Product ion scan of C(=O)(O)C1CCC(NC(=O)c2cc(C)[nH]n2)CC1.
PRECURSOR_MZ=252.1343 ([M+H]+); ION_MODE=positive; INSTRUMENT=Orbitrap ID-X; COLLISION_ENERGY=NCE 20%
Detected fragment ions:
S >30%:
252.1341	234.1237	127.0501	126.0661	109.0396
M 5-30%:
81.0698
